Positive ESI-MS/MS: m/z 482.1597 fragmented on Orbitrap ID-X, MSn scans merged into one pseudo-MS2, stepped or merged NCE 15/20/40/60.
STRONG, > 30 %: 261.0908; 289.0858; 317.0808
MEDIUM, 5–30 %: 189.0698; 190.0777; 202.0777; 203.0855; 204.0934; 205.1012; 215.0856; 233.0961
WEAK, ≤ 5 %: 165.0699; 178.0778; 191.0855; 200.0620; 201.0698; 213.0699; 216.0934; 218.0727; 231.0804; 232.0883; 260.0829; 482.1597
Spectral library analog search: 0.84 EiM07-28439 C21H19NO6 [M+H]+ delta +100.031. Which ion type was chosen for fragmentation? [M+H]+. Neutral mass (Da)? 481.1525. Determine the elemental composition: C29H23NO6. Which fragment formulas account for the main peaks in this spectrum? 317.0808 C20H13O4+; 289.0858 C19H13O3+; 261.0908 C18H13O2+. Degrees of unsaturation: 19. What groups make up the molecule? carboxylic acid; amide; benzene ring; furan. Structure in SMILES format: Cc1c(CC(=O)NC(Cc2ccccc2)C(=O)O)c(=O)oc2cc3occ(-c4ccccc4)c3cc12. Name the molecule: EiM07-29223.
